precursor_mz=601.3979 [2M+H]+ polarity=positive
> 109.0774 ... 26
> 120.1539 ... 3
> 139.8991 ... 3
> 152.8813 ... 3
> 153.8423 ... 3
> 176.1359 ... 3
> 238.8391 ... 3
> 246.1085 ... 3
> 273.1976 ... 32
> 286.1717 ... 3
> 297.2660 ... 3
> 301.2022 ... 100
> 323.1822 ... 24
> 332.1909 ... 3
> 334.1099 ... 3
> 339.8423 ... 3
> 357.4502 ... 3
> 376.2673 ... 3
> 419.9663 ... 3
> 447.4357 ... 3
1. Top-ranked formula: C17H24N4O
2. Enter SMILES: CC(C)(C)n1cc(CN2CCC(Oc3ccccc3)C2)nn1
3. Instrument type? Bruker timsTOF Pro 2
4. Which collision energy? 40 eV
5. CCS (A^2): 238.3
